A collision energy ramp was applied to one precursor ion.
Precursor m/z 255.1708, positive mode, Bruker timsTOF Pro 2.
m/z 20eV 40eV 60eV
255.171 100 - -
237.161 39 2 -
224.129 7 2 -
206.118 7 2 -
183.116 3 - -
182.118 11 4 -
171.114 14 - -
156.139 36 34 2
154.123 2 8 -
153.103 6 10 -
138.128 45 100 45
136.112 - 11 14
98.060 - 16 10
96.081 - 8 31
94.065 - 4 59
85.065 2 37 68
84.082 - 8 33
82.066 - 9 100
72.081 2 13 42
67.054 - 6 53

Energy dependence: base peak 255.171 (C13H23N2O3+) at low CE -> 82.066 (C5H8N+) at high CE.
adduct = [M+H]+
fragments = 237.161 C13H21N2O2+; 182.118 C10H16NO2+; 171.114 C8H15N2O2+; 156.139 C9H18NO+; 153.103 C8H13N2O+; 138.128 C9H16N+; 136.112 C9H14N+; 98.060 C5H8NO+
formula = C13H22N2O3
name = 3-[(4aR,7aR)-2,2-dimethyl-octahydrocyclopenta[b][1,4]oxazin-4-yl]-N-methyl-3-oxopropanamide
smiles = O1C2CCCC2N(C(=O)CC(=O)NC)CC1(C)C
